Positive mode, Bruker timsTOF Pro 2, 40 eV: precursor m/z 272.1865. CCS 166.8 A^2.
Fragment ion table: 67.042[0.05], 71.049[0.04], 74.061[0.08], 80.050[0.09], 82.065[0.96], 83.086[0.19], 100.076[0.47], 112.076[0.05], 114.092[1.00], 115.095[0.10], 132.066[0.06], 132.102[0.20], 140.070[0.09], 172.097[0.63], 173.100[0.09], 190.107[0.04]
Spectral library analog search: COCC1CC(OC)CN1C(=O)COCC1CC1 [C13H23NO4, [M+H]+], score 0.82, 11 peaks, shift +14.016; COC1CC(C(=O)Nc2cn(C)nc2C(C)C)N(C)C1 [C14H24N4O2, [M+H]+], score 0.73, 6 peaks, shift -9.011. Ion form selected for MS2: [M+H]+. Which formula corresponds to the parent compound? C14H25NO4. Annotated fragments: 172.097 C8H14NO3+; 114.092 C6H12NO+; 82.065 C5H8N+. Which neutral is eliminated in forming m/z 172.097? C6H12O. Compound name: 2-(cyclohexyloxy)-1-[(2S,4S)-2-(hydroxymethyl)-4-methoxypyrrolidin-1-yl]ethan-1-one. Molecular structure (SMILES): COC1CC(CO)N(C(=O)COC2CCCCC2)C1.
